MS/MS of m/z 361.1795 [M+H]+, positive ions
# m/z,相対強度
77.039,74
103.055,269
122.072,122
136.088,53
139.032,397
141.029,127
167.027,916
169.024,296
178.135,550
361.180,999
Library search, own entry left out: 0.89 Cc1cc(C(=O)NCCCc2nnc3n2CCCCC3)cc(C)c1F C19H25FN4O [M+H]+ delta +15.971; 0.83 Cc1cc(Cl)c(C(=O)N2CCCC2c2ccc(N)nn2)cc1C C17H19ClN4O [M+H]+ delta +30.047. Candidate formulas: C19H25ClN4O (+1.5 ppm), C14H30F2N2O2S2 (+1.5 ppm), C12H21F5N6O (+7.0 ppm); 68 CHNOPSFCl formulas within 10 ppm. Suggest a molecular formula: C19H25ClN4O. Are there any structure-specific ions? 77.039 = phenyl. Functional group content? amide; benzene ring; aryl chloride. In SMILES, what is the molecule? c1(Cl)cc(C)c(C(=O)NCCCc2nnc3n2CCCCC3)cc1C. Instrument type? Bruker timsTOF Pro 2. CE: stepped 20/40/60 eV. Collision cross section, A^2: 194.9.
